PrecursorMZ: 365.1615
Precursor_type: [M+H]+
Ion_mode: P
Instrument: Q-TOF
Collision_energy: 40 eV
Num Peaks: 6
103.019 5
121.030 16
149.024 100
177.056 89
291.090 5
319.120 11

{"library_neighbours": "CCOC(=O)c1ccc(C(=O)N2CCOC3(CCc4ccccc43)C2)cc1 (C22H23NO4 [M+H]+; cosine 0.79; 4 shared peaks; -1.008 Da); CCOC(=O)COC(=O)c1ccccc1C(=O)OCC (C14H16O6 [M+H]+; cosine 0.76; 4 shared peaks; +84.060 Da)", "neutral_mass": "364.1535", "candidate_formulas": "C17H29FO3S2 (0.0 ppm), C20H20N4O3 (+1.9 ppm), C12H27ClF2N4O2S (+8.5 ppm), C14H24F4O6 (+9.1 ppm); 84 CHNOPSFCl formulas within 10 ppm", "formula": "C20H20N4O3", "groups": "ester; amide; benzene ring", "smiles": "CCOC(=O)c1ccc(C(=O)Nc2ccccc2-c2nc(CC)n[nH]2)cc1", "name": "ethyl 4-{[2-(3-ethyl-1H-1,2,4-triazol-5-yl)phenyl]carbamoyl}benzoate"}
